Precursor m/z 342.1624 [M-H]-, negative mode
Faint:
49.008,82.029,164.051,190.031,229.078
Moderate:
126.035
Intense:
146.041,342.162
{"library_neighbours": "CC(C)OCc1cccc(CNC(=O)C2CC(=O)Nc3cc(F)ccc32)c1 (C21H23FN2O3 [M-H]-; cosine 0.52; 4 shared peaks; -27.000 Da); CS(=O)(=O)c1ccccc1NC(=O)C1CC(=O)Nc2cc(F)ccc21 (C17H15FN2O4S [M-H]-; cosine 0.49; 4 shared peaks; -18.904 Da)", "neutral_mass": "343.1696", "formula": "C19H22FN3O2", "fragments": "146.041 C9H5FN-; 126.035 C9H4N-", "rdbe": "10", "smiles": "O=C(NCC1CCN1C1CCOCC1)c1cc(F)c2ncccc2c1", "instrument": "Orbitrap ID-X, MSn scans merged into one pseudo-MS2", "collision_energy": "NCE 20/40/45/60 merged"}
